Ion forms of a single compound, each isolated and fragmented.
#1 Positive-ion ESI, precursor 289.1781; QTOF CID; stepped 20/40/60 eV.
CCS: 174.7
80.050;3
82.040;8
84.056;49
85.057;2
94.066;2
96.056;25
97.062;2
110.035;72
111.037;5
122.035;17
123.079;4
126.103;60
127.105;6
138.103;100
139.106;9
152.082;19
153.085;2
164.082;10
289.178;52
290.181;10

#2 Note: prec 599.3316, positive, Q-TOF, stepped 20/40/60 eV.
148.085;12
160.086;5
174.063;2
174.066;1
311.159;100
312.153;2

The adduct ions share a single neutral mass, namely 288.1708 from 289.1781 as [M+H]+; 288.1712 from 599.3316 as [2M+Na]+.
Which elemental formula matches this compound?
C14H20N6O
For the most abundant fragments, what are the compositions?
from the [M+H]+ precursor, 138.103 C7H12N3+; 126.103 C6H12N3+; 110.035 C4H4N3O+; 96.056 C4H6N3+; 84.056 C3H6N3+
Structural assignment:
CC1CC1c1cc(NC(=O)Nc2ccn(C(C)C)n2)[nH]n1
Common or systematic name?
1-[3-(2-methylcyclopropyl)-1H-pyrazol-5-yl]-3-[1-(propan-2-yl)-1H-pyrazol-3-yl]urea
